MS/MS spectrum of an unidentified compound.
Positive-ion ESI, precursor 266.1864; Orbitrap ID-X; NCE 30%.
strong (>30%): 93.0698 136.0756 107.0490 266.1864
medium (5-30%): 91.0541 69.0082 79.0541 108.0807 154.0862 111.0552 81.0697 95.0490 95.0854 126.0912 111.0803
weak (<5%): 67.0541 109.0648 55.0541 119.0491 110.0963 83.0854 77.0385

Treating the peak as [M+H]+ leaves a neutral of 266.1864 - 1.0073 = 265.1791 Da.
The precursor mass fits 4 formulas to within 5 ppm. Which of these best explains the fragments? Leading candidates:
C14H23N3O2 +0.4 ppm, 100%
C7H23N9S -2.2 ppm, 9%
C9H24ClN7 +3.6 ppm, 2%
C11H24FN3O3 -3.9 ppm, 2%
The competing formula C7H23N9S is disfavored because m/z 136.0756, explained by C14H23N3O2 as C8H10NO+, is not a subformula ion of it.
Formula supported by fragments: C14H23N3O2, +0.4 ppm, RDBE 5.
Product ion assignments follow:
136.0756 C8H10NO+, loss of C6H14N2O
107.0490 C7H7O+, loss of C7H17N3O
93.0698 C7H9+, loss of C7H15N3O2
91.0541 C7H7+, loss of C7H17N3O2
69.0082 C2HN2O+, loss of C12H23NO
Formula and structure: C14H23N3O2; CCOC1CC2(CCN(c3nc(C(C)C)no3)C2)C1
